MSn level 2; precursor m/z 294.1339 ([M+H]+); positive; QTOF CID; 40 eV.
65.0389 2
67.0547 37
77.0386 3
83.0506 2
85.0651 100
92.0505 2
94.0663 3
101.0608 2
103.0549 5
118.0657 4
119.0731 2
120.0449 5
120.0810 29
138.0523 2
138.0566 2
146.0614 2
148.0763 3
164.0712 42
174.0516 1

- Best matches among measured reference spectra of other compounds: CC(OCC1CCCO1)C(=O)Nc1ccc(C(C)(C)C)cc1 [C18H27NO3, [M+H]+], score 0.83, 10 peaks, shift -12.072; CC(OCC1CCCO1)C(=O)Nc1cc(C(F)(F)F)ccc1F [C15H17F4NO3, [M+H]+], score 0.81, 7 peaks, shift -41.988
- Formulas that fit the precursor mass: C11H15F4N5 (+0.9 ppm), C15H19NO5 (+1.0 ppm), C19H19NS (+9.6 ppm), C15H20ClN3O (-9.8 ppm); 22 CHNOPSFCl formulas within 10 ppm
- what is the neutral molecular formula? C15H19NO5
- What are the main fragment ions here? 164.0712 C9H10NO2+; 120.0810 C8H10N+; 120.0449 C7H6NO+; 118.0657 C8H8N+; 103.0549 C8H7+; 85.0651 C5H9O+; 77.0386 C6H5+; 67.0547 C5H7+
- Substructures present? carboxylic acid, amide, benzene ring
- Structure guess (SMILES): CC(OCC1CCCO1)C(=O)Nc1ccc(C(=O)O)cc1
